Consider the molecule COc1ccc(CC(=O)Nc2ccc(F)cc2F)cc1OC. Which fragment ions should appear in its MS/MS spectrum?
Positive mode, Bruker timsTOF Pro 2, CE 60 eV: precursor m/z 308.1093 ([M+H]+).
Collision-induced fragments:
77.038; 15.5 C6H5+ / 79.054; 15.9 C6H7+ / 90.047; 15.8 C7H6+ / 91.054; 19.2 C7H7+ / 106.041; 17.9 C7H6O+ / 107.050; 100.0 C7H7O+ / 135.044; 26.8 C8H7O2+ / 151.076; 39.5 C9H11O2+
